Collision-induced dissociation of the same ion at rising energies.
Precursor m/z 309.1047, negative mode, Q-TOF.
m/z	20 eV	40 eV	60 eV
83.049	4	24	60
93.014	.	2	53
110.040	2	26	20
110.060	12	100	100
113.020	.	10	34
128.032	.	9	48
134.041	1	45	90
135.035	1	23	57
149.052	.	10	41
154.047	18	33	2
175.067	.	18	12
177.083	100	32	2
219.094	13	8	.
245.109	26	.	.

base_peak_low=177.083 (C10H10FN2-); base_peak_high=110.060 (C6H8NO-)
{"adduct": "[M-H]-", "formula": "C15H16F2N2O3", "smiles": "O=C(O)C1(C(=O)N2CCN(c3cc(F)ccc3F)CC2)CC1"}
